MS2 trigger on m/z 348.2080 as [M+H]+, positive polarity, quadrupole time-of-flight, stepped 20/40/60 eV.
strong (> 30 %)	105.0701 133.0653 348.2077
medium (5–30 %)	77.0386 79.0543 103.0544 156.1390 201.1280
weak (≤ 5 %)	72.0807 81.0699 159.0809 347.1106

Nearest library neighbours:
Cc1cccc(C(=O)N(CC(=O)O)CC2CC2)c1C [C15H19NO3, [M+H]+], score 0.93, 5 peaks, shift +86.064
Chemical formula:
C22H25N3O
Hallmark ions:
77.0386 = phenyl
Please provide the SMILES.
n1c(C2CCCN(C(=O)c3c(C)cccc3C)C2)[nH]c2ccc(C)cc12
